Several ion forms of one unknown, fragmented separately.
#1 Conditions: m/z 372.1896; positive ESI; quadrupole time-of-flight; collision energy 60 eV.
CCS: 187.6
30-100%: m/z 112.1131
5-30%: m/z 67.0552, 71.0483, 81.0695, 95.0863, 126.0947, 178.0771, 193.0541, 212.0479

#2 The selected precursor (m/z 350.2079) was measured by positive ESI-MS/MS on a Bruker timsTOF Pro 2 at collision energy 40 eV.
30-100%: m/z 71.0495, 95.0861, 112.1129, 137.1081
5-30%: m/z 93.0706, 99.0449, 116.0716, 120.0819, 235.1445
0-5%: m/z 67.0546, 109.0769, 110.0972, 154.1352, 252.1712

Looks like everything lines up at 349.2004 from 372.1896 as [M+Na]+, 349.2006 from 350.2079 as [M+H]+ neutral.
FORMULA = C18H27N3O4
FRAGMENTS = from the [M+Na]+ precursor, 112.1131 C7H14N+, 95.0863 C7H11+, 81.0695 C6H9+, 71.0483 C4H7O+, 67.0552 C5H7+
SMILES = O=C(NC1(c2noc(C3CCOC3)n2)CCCCCC1)C1CCCO1
NAME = (2S)-N-{1-[5-(oxolan-3-yl)-1,2,4-oxadiazol-3-yl]cycloheptyl}oxolane-2-carboxamide
